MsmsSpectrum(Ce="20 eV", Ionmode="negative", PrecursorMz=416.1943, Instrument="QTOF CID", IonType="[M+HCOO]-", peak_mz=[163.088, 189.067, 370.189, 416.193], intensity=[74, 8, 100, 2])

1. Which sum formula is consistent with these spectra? C19H25N5O3
2. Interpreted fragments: 370.189 C19H24N5O3-; 189.067 C10H9N2O2-; 163.088 C9H11N2O-
3. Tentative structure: N(Cc1ccccc1)C(=O)CNC(=O)NC1CCOC(c2ccnn2C)C1
